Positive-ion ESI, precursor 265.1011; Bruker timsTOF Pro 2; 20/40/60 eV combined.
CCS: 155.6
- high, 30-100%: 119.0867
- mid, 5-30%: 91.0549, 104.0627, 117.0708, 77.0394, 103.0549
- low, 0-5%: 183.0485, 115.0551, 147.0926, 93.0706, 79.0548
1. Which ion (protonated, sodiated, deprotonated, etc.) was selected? [M+H]+
2. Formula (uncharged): C13H16N2O2S
3. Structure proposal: Cc1cc(C)c(S(=O)(=O)n2ccc(C)n2)c(C)c1
